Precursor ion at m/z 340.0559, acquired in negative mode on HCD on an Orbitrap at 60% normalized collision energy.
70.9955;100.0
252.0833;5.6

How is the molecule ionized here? [M-H]-
Candidate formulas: C17H12FN3O2S (-0.7 ppm), C15H6F3N7 (-1.5 ppm), C11H17ClF5NOS (-2.3 ppm); 50 CHNOPSFCl formulas within 5 ppm
Deduce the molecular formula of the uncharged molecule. C17H12FN3O2S
Molecular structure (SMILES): Cc1nnsc1C(=O)Nc1ccc(C(=O)c2ccc(F)cc2)cc1
